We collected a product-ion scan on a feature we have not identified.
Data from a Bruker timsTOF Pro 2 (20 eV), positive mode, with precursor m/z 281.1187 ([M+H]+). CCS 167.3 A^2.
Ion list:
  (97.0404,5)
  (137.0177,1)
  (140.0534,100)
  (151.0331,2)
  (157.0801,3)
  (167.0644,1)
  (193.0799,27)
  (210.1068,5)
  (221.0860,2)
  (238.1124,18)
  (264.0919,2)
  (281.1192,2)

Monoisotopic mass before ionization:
280.1106
Write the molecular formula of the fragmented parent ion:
C11H17N6OS+
Annotate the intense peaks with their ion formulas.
238.1124 C10H16N5S+, 140.0534 C7H10NS+
Label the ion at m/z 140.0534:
C7H10NS+
Losses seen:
CHNO (isocyanic acid) to 238.1124
Assigned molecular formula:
C11H16N6OS
What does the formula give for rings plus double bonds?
7
Q: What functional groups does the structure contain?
urea; thiazole
Enter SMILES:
CCCc1nc(Cn2cc(CNC(N)=O)nn2)cs1
